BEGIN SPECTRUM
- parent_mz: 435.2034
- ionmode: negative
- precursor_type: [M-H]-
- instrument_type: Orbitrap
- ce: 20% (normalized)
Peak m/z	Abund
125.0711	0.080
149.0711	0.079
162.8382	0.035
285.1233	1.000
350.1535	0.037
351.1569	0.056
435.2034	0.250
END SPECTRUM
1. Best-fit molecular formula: C24H28N4O4
2. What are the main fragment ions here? 285.1233 C16H17N2O3-; 149.0711 C8H9N2O-
3. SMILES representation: CC(=O)Nc1cccc(NC(=O)C2CCC(C(=O)Nc3cccc(NC(C)=O)c3)CC2)c1
4. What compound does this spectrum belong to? N,N'-bis[3-(acetylamino)phenyl]cyclohexane-1,4-dicarboxamide
